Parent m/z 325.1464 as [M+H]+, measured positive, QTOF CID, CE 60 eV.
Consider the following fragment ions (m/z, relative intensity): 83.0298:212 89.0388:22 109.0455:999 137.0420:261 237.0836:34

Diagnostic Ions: 109.0455 = fluorobenzyl
Formula: C18H17FN4O
Smiles: CCc1n[nH]c(-c2ccccc2NC(=O)c2ccc(C)c(F)c2)n1
